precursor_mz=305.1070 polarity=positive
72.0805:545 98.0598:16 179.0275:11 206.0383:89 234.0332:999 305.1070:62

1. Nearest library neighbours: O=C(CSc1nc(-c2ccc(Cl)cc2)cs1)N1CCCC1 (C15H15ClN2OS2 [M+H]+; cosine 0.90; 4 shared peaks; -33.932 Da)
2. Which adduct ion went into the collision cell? [M+H]+
3. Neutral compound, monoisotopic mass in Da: 304.0994
4. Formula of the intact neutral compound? C14H16N4O2S
5. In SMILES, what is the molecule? c1cc(C(c2sc3ncnn3c2O)N2CCCC2)oc1C
6. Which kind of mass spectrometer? Orbitrap ID-X
7. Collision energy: NCE 20
